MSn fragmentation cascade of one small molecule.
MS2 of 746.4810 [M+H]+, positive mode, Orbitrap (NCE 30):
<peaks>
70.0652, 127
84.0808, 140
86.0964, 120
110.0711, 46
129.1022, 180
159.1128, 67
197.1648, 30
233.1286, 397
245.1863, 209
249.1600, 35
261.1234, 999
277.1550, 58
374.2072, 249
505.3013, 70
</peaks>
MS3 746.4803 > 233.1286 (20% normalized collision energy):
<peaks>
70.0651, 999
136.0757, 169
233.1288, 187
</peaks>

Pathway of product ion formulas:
C38H64N7O8+ -(C25H47N5O6)-> C13H17N2O2+
Q: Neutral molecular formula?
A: C38H63N7O8
Q: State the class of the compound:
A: Amino acids, peptides, and analogues
Q: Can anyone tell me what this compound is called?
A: Neuromedin N
Q: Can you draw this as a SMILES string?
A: CCC(C)C(NC(=O)C(Cc1ccc(O)cc1)NC(=O)C1CCCN1C(=O)C(NC(=O)C(N)CCCCN)C(C)CC)C(=O)NC(CC(C)C)C(=O)O
